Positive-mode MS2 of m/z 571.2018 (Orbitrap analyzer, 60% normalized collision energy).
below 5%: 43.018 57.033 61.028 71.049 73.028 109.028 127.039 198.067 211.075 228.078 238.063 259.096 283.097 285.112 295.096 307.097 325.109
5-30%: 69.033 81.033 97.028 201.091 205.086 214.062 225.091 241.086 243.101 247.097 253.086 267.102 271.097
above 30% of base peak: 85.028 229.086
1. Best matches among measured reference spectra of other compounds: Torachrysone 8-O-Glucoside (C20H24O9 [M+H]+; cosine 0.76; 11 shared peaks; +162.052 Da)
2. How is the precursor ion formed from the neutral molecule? [M+H]+
3. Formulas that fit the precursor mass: C39H26N2O3 (+0.3 ppm), C26H34O14 (-0.6 ppm), C15H36ClFN10O6S2 (+2.1 ppm), C24H38F3N2O4PS2 (-3.1 ppm), C29H24F6N6 (-3.8 ppm); 328 CHNOPSFCl formulas within 5 ppm
4. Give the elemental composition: C26H34O14
5. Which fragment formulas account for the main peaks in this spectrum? 229.086 C14H13O3+; 201.091 C13H13O2+; 85.028 C4H5O2+
6. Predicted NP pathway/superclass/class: Polyketides / Naphthalenes / Naphthalenes and derivatives
7. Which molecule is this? Torachrysone gentiobioside
8. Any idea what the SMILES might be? COc1cc(OC2OC(COC3OC(CO)C(O)C(O)C3O)C(O)C(O)C2O)c2c(O)c(C(C)=O)c(C)cc2c1
9. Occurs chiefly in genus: Senna
